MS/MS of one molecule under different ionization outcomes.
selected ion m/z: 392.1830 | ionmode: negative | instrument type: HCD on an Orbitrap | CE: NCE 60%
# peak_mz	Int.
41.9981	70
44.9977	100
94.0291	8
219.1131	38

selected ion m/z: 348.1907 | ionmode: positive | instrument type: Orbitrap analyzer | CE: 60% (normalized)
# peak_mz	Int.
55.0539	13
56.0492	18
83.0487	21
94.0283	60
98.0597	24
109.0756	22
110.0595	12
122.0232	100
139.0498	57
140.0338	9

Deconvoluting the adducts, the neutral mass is 347.1848 from 392.1830 as [M+HCOO]-; 347.1834 from 348.1907 as [M+H]+.
FORMULA	C18H25N3O4
FRAGMENTS	from the [M+HCOO]- precursor, 219.1131 C12H15N2O2-, 41.9981 CNO-
SMILES	NC(=O)C1(O)CCN(C(=O)c2ccnc(OC3CCCCC3)c2)CC1
NAME	1-[2-(cyclohexyloxy)pyridine-4-carbonyl]-4-hydroxypiperidine-4-carboxamide
